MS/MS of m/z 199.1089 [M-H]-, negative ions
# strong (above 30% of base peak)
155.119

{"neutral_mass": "200.1161", "formula": "C9H16N2O3", "groups": "carboxylic acid; urea; piperidine", "smiles": "CN(C)C(=O)N1CCCC(C(=O)O)C1", "instrument": "Orbitrap ID-X", "collision_energy": "NCE 30"}
